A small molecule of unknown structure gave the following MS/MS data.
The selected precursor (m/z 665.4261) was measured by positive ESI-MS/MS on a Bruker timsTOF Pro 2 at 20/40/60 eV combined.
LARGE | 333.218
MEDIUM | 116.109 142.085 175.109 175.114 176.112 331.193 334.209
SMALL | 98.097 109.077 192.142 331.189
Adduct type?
[2M+H]+
What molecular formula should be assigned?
C19H28N2O3
Compound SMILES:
COc1ccc2c(c1)CCCC2CNC(=O)N1CCCC(CO)C1
So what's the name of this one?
3-(hydroxymethyl)-N-[(6-methoxy-1,2,3,4-tetrahydronaphthalen-1-yl)methyl]piperidine-1-carboxamide
